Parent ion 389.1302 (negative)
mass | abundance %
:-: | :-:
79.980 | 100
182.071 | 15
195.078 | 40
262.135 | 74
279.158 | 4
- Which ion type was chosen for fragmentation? [M+HCOO]-
- Neutral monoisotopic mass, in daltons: 344.1307
- Possible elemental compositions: C11H26Cl2N6S (+0.9 ppm), C10H20N10S2 (+1.8 ppm), C17H17F5N2 (+2.3 ppm), C17H20N4O2S (+3.8 ppm); 67 CHNOPSFCl formulas within 10 ppm
- Neutral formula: C17H20N4O2S
- Main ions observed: 262.135 C17H16N3-; 182.071 C11H8N3-; 79.980 H2NO2S-
- Any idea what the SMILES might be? Cc1cccc2c(N3CCC(CS(N)(=O)=O)CC3)c(C#N)cnc12
- Identify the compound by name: [1-(3-cyano-8-methylquinolin-4-yl)piperidin-4-yl]methanesulfonamide
- Instrument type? Bruker timsTOF Pro 2
- CE: 40 eV
- CCS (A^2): 191.1
